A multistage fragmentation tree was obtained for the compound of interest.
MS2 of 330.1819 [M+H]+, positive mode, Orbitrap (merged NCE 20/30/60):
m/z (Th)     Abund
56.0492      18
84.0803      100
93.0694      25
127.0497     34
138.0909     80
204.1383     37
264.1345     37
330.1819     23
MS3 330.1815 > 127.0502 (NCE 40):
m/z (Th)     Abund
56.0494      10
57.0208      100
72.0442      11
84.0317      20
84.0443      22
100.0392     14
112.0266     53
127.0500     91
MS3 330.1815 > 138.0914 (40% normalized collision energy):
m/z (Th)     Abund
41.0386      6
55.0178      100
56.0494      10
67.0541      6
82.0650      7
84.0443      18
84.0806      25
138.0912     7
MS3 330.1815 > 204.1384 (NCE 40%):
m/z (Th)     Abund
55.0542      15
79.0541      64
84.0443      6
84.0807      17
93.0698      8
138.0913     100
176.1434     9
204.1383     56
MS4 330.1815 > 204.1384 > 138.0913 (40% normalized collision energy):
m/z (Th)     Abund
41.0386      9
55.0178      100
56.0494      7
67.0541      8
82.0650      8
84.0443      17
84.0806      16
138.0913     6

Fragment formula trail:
C18H24N3O3+ -(C13H17NO)-> C5H7N2O2+
C18H24N3O3+ -(C10H12N2O2)-> C8H12NO+
C18H24N3O3+ -(C5H6N2O2)-> C13H18NO+ -(C5H6)-> C8H12NO+
1. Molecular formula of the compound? C18H23N3O3
2. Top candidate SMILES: COc1cnc(OC2CCN(C(=O)C3CC4C=CC3C4)CC2)nc1
3. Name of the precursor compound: 2-[(1-{bicyclo[2.2.1]hept-5-ene-2-carbonyl}piperidin-4-yl)oxy]-5-methoxypyrimidine
